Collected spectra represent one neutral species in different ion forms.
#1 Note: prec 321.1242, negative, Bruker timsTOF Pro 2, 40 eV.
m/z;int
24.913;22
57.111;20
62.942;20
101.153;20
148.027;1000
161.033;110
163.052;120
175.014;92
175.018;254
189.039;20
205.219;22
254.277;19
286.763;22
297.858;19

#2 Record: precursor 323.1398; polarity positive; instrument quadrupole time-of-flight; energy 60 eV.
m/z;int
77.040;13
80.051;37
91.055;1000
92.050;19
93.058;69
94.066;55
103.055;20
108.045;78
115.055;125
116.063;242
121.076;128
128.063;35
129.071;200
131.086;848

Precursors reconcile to 322.1315 from 321.1242 as [M-H]-; 322.1325 from 323.1398 as [M+H]+.
Give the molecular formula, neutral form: C19H18N2O3
Fragment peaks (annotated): from the [M+H]+ precursor, 131.086 C10H11+, 129.071 C10H9+, 121.076 C7H9N2+, 116.063 C9H8+, 91.055 C7H7+
Putative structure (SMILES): Cn1c(=O)oc2cc(NC(=O)C3CCCc4ccccc43)ccc21
